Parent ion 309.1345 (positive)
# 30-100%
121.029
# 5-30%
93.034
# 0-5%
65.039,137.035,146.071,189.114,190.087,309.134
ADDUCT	[M+H]+
NEUTRAL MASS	308.1273
CANDIDATE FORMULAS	C17H16N4O2 (-0.3 ppm), C14H17FN4O3 (-4.0 ppm), C13H24O6S (-6.9 ppm); 37 CHNOPSFCl formulas within 10 ppm
FORMULA	C17H16N4O2
PRECURSOR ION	C17H17N4O2+
FRAGMENTS	189.114 C10H13N4+; 121.029 C7H5O2+; 93.034 C6H5O+; 65.039 C5H5+
NAME	5-[4-(4-hydroxybenzoyl)piperazin-1-yl]pyridine-2-carbonitrile
SMILES	n1cc(N2CCN(C(=O)c3ccc(O)cc3)CC2)ccc1C#N
INSTRUMENT	Bruker timsTOF Pro 2
COLLISION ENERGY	20/40/60 eV combined
CCS	177.1
